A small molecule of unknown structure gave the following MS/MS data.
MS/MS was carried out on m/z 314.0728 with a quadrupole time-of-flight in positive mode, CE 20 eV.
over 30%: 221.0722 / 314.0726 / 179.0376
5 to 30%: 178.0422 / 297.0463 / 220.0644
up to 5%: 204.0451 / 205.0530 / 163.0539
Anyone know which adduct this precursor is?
[M+H]+
Formula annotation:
C13H16ClN3O2S
Proposed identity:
5-chloro-2-[4-(ethanesulfonyl)piperazin-1-yl]benzonitrile
Which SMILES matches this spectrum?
C1CN(c2ccc(Cl)cc2C#N)CCN1S(=O)(=O)CC
